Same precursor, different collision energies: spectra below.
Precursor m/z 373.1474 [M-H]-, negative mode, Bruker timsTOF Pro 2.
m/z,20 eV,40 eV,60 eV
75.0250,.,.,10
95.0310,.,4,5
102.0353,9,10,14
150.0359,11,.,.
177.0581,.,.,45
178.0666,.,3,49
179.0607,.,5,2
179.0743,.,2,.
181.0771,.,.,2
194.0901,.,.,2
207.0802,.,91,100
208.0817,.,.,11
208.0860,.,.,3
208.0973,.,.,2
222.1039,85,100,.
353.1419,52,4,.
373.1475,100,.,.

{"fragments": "353.1419 C22H17N4O-, 222.1039 C14H12N3-, 150.0359 C8H5FNO-, 102.0353 C7H4N-", "formula": "C22H19FN4O", "smiles": "Cc1nn(C)c2nc(-c3ccccc3)cc(C(=O)NCc3ccccc3F)c12"}
